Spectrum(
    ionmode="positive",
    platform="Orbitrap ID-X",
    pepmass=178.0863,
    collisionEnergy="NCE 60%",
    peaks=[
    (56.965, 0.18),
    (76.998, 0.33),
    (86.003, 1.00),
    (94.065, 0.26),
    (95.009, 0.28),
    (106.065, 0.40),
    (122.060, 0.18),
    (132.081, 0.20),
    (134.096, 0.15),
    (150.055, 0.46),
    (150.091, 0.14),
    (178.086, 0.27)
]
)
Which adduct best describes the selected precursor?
[M+H]+
Give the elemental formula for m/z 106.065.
C7H8N+
What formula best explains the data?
C10H11NO2
Proposed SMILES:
O=C(O)c1ccnc2c1CCCC2
